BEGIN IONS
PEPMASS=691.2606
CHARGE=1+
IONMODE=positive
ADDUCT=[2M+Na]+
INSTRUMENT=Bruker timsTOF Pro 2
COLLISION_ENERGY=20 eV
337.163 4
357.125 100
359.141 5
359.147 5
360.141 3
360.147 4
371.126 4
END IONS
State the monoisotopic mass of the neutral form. 334.1351. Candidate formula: C17H22N2O3S.
